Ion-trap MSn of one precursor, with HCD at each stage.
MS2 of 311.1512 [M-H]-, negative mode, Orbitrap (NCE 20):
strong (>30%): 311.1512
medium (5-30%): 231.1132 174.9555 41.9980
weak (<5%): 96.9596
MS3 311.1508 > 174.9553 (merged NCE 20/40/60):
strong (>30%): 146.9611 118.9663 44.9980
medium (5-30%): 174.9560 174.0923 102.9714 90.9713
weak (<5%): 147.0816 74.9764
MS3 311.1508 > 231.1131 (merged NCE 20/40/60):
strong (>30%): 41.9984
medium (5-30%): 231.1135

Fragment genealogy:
C17H19N4O2- -(C4H4N2)-> C13H15N2O2-
Which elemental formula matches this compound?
C17H20N4O2
Structure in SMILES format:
Cc1ccc(C(=O)NCCCNC(=O)c2cnccn2)cc1C
